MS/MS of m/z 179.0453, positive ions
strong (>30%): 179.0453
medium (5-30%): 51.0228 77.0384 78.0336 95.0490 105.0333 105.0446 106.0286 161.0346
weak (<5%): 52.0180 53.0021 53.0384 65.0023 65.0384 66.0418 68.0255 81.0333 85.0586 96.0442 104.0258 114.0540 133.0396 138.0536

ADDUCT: [M+H]+
NEUTRAL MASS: 178.0378
CANDIDATE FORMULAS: C8H6N2O3 (+1.0 ppm), C6H8F2N2S (+2.2 ppm)
FORMULA: C8H6N2O3
GROUPS: carboxylic acid, furan, pyrazole
SMILES: O=C(O)c1cc(-c2ccco2)[nH]n1
INSTRUMENT: Orbitrap ID-X
COLLISION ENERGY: merged NCE 20/45/60
